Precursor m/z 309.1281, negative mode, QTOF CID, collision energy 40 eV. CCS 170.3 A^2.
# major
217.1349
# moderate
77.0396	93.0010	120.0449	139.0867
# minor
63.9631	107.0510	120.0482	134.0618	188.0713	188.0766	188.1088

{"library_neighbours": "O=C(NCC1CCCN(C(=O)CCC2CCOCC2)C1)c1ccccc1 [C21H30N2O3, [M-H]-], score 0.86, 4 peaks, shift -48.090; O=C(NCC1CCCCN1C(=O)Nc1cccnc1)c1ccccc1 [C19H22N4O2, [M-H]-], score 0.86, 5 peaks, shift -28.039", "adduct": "[M-H]-", "formula": "C15H22N2O3S", "precursor_ion": "C15H21N2O3S-", "smiles": "CCS(=O)(=O)N1CCCCC1CNC(=O)c1ccccc1", "name": "N-{[1-(ethanesulfonyl)piperidin-2-yl]methyl}benzamide"}
